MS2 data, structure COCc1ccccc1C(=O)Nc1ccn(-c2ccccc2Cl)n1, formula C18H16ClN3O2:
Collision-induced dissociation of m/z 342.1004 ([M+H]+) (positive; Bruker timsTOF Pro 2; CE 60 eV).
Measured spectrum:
{89.0393, 20%} {90.0472, 24%} {91.0552, 100%} {111.0007, 25%} {116.0506, 24%} {117.0581, 27%} {118.0423, 8%} {118.0659, 6%} {119.0503, 38%} {128.0505, 8%} {132.0454, 7%} {138.0117, 8%} {142.0538, 24%} {146.0616, 10%} {149.0167, 13%} {149.0610, 15%} {150.0116, 12%} {177.0223, 12%} {204.0332, 7%} {219.0930, 6%}
